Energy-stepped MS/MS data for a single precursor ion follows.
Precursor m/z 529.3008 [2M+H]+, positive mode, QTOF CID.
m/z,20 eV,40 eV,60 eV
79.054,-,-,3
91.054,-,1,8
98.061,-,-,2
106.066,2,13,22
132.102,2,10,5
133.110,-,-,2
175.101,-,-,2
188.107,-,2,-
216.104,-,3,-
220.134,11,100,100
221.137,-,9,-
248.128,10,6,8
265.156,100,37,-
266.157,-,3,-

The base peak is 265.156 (C14H21N2O3+) when the collision energy is low and 220.134 (C13H18NO2+) when it is high.
FORMULA: C14H20N2O3
SMILES: COCC1CN(C(=O)C(N)c2ccccc2)CCO1
